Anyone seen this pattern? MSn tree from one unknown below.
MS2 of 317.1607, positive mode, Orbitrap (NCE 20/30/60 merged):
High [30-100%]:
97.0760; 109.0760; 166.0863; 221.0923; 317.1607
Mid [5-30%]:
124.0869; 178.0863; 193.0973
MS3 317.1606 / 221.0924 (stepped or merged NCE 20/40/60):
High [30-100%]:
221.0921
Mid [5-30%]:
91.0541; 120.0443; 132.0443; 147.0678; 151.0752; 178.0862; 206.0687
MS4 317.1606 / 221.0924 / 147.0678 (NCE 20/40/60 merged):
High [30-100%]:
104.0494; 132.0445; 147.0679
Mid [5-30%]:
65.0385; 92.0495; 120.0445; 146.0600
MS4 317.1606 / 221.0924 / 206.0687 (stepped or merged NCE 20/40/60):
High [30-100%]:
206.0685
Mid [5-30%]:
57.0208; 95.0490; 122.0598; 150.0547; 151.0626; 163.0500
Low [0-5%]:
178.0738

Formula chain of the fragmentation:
C16H21N4O3+, minus C5H8N2 gives C11H13N2O3+, minus C2H4NO2 gives C9H9NO+
C16H21N4O3+, minus C5H8N2 gives C11H13N2O3+, minus CH3 gives C10H10N2O3+
Note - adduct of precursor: [M+H]+
Proposed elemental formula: C16H20N4O3
Structure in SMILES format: n1(CC(=O)NN=Cc2ccc(OC)cc2OC)nc(C)cc1C
Compound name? N'-(2,4-dimethoxybenzylidene)-2-(3,5-dimethyl-1H-pyrazol-1-yl)acetohydrazide
